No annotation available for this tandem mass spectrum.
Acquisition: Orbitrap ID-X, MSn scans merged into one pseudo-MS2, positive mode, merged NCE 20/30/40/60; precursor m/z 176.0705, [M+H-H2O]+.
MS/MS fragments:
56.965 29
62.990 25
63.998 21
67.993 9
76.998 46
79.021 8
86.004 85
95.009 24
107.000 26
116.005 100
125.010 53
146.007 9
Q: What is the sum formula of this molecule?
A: C10H11NO3
Q: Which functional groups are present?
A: carboxylic acid, amide, benzene ring
Q: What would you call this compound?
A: 3-acetamido-4-methylbenzoic acid
Q: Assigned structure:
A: OC(=O)c1ccc(C)c(NC(C)=O)c1
